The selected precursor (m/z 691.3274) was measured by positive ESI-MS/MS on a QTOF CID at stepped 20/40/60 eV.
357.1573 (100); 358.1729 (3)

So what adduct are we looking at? [2M+Na]+. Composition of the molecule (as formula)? C18H23FN2O3.
